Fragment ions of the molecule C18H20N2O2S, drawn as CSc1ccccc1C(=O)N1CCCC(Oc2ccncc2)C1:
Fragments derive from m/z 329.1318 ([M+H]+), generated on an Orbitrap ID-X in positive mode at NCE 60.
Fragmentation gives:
strong (>30%): 151.0211 [C8H7OS+]
medium (5-30%): 44.9792 [CHS+] 123.0261 [C7H7S+] 135.0261 [C8H7S+] 147.0261
weak (<5%): 96.0441 [C5H6NO+]
